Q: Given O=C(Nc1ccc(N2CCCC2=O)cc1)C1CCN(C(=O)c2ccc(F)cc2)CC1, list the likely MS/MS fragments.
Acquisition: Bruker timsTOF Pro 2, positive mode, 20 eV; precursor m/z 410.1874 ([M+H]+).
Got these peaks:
strong, over 30%: m/z 177.103 [C10H13N2O+], 410.188 [C23H25FN3O3+]
medium, 5 to 30%: m/z 206.098 [C12H13FNO+], 234.093 [C13H13FNO2+], 270.160 [C16H20N3O+]
weak, up to 5%: m/z 123.024 [C7H4FO+], 227.119
CCS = 187.7
